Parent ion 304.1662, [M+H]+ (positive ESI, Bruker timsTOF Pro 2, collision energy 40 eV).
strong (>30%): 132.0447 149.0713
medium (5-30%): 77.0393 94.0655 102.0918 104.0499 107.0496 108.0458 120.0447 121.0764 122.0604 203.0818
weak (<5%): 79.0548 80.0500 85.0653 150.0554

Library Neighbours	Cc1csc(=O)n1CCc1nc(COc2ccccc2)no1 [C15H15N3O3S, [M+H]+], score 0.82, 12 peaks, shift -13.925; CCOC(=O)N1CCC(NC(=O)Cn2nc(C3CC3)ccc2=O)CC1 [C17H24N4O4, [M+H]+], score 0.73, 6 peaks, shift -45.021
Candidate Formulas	C16H21N3O3 (+2.1 ppm), C10H23F2N3O5 (-5.5 ppm), C16H21F4N (-6.9 ppm); 20 CHNOPSFCl formulas within 10 ppm
Formula	C16H21N3O3
Smiles	CC(C)(C)C(=O)NCCc1nc(COc2ccccc2)no1
